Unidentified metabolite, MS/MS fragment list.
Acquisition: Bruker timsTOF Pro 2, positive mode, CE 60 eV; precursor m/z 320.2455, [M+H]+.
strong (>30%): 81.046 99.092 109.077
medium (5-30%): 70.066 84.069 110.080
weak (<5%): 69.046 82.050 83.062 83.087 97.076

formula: C17H29N5O
smiles: CCn1ccnc1CN1CCN(C(=O)NC2CCCCC2)CC1
